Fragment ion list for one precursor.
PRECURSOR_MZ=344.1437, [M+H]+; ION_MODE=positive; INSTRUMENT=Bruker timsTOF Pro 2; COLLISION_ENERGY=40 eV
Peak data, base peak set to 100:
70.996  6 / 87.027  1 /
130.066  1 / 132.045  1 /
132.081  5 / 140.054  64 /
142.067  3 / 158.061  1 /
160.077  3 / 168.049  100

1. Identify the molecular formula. C18H21N3O2S
2. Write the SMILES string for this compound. C1c2ccccc2N(C(=O)c2sc(CCC)nc2C)CC1C(N)=O
3. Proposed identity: 1-(4-methyl-2-propyl-1,3-thiazole-5-carbonyl)-1,2,3,4-tetrahydroquinoline-3-carboxamide
